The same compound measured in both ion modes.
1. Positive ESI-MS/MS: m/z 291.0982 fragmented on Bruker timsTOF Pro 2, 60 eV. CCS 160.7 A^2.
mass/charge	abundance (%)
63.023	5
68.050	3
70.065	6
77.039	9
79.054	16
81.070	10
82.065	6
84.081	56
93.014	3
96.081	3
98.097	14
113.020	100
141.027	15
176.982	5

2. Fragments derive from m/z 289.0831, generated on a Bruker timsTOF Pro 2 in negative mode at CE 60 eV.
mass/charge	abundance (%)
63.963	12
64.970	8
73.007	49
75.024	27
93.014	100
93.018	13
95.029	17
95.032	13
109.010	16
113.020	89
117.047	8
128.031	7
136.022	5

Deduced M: 290.0909 from 291.0982 as [M+H]+, 290.0904 from 289.0831 as [M-H]-.
{"formula": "C12H16F2N2O2S", "fragments": "from the [M+H]+ precursor, 113.020 C6H3F2+; 98.097 C6H12N+; 84.081 C5H10N+; 81.070 C6H9+; 79.054 C6H7+", "smiles": "O=S(=O)(NCC1CCCCN1)c1cccc(F)c1F"}
